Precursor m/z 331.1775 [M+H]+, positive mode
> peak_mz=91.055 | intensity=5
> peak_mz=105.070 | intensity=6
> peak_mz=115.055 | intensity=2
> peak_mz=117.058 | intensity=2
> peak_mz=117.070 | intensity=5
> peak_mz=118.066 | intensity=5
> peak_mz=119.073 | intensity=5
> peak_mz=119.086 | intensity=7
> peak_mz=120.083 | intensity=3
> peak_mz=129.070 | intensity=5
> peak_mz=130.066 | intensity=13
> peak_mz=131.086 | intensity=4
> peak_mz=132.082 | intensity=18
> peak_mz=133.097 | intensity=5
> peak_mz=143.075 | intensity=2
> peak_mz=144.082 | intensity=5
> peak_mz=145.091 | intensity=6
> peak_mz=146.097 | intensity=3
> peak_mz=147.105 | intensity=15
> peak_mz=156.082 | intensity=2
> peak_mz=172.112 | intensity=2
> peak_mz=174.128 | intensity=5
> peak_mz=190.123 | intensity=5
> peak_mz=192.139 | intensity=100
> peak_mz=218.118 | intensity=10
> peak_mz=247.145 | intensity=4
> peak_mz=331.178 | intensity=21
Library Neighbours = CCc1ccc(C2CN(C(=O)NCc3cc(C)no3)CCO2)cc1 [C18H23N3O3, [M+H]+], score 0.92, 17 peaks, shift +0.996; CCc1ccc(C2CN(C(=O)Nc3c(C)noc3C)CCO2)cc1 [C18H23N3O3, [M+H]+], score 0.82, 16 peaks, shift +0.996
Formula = C17H22N4O3
Smiles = CCc1ccc(C2CN(C(=O)NCc3nonc3C)CCO2)cc1
Instrument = Bruker timsTOF Pro 2
Collision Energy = stepped 20/40/60 eV
Ccs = 180.7
